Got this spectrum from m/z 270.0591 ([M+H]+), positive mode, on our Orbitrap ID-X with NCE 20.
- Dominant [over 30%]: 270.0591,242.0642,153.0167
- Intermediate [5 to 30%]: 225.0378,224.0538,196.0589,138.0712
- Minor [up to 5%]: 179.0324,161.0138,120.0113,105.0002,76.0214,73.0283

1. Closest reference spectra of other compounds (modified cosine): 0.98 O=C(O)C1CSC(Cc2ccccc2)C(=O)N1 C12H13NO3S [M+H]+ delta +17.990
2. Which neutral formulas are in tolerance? C12H12FNO3S (-1.4 ppm), C6H11F4NO6 (-1.6 ppm), C7H13ClFN5OS (+1.8 ppm), C13H5F2N5 (+1.9 ppm), C12H10ClF2N3 (-4.9 ppm); 13 CHNOPSFCl formulas within 5 ppm
3. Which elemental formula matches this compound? C12H12FNO3S
4. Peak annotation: 242.0642 C11H13FNO2S+; 153.0167 C8H6FS+; 138.0712 C8H9FN+
5. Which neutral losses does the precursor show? CO (carbon monoxide) to 242.0642
6. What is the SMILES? O=C(O)C1CSC(Cc2ccccc2F)C(=O)N1
